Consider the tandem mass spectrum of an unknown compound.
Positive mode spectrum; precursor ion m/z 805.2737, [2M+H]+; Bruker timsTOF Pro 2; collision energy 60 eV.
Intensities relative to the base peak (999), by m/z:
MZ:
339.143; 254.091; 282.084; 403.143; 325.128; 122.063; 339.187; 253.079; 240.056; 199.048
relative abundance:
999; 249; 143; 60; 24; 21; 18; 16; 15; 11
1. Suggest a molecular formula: C17H21F3N4O2S
2. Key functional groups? amide, pyridine, pyrazole, trifluoromethyl
3. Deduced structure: C(NC(=O)Cc1c(C)nn(-c2ccc(C(F)(F)F)cn2)c1C)C(C)S(C)=O
